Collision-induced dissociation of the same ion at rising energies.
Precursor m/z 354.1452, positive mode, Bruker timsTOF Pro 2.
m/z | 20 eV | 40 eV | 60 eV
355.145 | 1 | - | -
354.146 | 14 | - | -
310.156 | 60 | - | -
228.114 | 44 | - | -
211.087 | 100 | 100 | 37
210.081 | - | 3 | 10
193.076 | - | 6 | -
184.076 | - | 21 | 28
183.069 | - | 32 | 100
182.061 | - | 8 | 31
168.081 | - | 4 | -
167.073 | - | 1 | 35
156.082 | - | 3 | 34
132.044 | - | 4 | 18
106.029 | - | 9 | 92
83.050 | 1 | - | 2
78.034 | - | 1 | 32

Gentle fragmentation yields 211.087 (C13H11N2O+) as the main ion, while stronger fragmentation makes 183.069 (C12H9NO+) the main ion.
adduct: [M+H]+
fragments: 310.156 C18H20N3O2+; 228.114 C13H14N3O+; 211.087 C13H11N2O+; 184.076 C12H10NO+; 183.069 C12H9NO+; 182.061 C12H8NO+; 167.073 C12H9N+; 156.082 C11H10N+
formula: C19H19N3O4
smiles: O=C(Nc1cccc(CNC(=O)C2(C(=O)O)CCC2)c1)c1ccncc1
